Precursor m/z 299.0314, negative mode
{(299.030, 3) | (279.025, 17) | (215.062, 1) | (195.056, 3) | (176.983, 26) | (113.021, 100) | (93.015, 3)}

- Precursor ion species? [M-H]-
- Exact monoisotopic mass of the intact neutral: 300.0380
- What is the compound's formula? C12H10F2N2O3S
- What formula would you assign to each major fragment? 279.025 C12H8FN2O3S-, 176.983 C6H3F2O2S-, 113.021 C6H3F2-, 93.015 C6H2F-
- What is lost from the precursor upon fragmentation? FH (hydrogen fluoride) to 279.025
- Functional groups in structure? sulfonamide; benzene ring; pyridine; aryl fluoride
- Inferred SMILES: Cc1ccc(NS(=O)(=O)c2c(F)cccc2F)c(O)n1
- Name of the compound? 2,6-difluoro-N-(2-hydroxy-6-methylpyridin-3-yl)benzene-1-sulfonamide
- MS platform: Bruker timsTOF Pro 2
- CE: 20 eV
- Collision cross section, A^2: 158.1
